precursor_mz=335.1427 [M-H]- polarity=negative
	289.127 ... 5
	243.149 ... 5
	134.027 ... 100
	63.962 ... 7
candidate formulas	C18H17FN6 (+0.3 ppm), C10H18F6N6 (+0.8 ppm), C16H26ClFO4 (-1.2 ppm), C17H24N2O3S (-2.3 ppm), C15H23F3N2OS (+4.9 ppm); 26 CHNOPSFCl formulas within 5 ppm
formula	C17H24N2O3S
smiles	O=C(NC(c1ccccc1)C1CCCC1)N1CCS(=O)(=O)CC1
instrument	Orbitrap ID-X
collision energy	NCE 20
